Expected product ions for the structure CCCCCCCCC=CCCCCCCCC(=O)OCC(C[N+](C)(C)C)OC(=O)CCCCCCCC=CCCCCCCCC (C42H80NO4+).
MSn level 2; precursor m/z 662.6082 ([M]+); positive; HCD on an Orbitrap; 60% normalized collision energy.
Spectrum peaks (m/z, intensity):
55.0540 = 100.0 "C4H7+"
69.0695 = 98.3 "C5H9+"
95.0851 = 81.2 "C7H11+"
67.0538 = 71.1 "C5H7+"
81.0696 = 67.0 "C6H9+"
93.0697 = 48.2 "C7H9+"
